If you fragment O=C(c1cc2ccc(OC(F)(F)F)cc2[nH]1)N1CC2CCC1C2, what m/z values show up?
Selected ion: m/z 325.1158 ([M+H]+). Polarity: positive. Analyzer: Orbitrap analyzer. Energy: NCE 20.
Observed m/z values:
m/z 325.116 : 1000 C16H16F3N2O2+, 124.076 : 766 C7H10NO+, 81.070 : 171 C6H9+, 98.096 : 132 C6H12N+, 80.049 : 67 C5H6N+, 79.054 : 48 C6H7+, 228.027 : 37 C10H5F3NO2+, 96.081 : 26 C6H10N+.
